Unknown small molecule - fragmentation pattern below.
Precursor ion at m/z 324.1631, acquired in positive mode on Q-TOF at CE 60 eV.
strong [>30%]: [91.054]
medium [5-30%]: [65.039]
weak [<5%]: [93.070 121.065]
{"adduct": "[M+H]+", "precursor_ion": "C17H26NO3S+", "fragments": "121.065 C8H9O+, 91.054 C7H7+, 65.039 C5H5+", "formula": "C17H25NO3S", "smiles": "COc1ccccc1CN(CC1CCCO1)C(=O)C(C)SC"}
